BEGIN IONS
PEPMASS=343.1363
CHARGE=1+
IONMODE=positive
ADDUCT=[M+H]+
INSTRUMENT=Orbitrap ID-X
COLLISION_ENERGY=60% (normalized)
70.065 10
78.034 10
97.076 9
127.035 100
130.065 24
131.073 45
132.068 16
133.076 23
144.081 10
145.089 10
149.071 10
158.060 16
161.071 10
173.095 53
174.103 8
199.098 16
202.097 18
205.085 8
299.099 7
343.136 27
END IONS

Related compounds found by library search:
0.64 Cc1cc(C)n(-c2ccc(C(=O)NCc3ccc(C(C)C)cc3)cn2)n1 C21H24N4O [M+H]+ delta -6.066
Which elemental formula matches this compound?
C18H16F2N4O
Fragment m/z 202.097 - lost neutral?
C7H5F2N
Give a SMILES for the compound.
Cc1cc(C)n(-c2ccc(C(=O)NCc3cc(F)cc(F)c3)cn2)n1
Name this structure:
N-[(3,5-DIFLUOROPHENYL)METHYL]-6-(3,5-DIMETHYL-1H-PYRAZOL-1-YL)PYRIDINE-3-CARBOXAMIDE
